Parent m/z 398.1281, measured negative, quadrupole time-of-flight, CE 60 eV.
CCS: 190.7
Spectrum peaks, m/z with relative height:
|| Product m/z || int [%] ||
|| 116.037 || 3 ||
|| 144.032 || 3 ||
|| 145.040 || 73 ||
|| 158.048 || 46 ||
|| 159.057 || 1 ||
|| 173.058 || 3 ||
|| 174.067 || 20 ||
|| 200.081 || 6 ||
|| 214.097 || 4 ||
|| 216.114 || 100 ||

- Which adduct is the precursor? [M-H]-
- Give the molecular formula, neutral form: C21H22ClN3O3
- Which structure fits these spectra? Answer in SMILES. COc1ccc(Cl)cc1CC(=O)N(Cc1nc2ccccc2c(=O)[nH]1)C(C)C
